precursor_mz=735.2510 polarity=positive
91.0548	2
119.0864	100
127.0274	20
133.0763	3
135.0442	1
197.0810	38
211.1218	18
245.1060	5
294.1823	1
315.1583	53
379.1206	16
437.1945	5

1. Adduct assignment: [2M+Na]+
2. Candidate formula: C18H20N4O2S
3. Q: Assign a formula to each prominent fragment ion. 119.0864 C9H11+
4. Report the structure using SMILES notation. CCn1c(-c2ccccn2)nnc1S(=O)(=O)Cc1ccc(C)c(C)c1
5. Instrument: Bruker timsTOF Pro 2
6. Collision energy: 60 eV
7. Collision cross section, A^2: 263.4
